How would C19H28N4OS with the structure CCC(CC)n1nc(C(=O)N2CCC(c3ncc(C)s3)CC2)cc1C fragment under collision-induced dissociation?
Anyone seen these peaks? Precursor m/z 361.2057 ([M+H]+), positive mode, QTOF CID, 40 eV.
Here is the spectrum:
HIGH [> 30 %]: 109.0401 [C5H5N2O+]
MID [5–30 %]: 179.1187 [C10H15N2O+], 183.0958 [C9H15N2S+]
LOW [≤ 5 %]: 291.1279 [C14H19N4OS+]
Ion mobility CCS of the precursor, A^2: 188.9
